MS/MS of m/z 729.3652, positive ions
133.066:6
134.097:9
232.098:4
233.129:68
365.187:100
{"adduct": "[2M+H]+", "formula": "C22H24N2O3", "precursor_ion": "C44H49N4O6+", "smiles": "Cc1cccc(N2CC(C(=O)NC3c4ccccc4CC3O)CC2=O)c1C", "instrument": "Bruker timsTOF Pro 2", "collision_energy": "40 eV", "ccs": "276.6"}
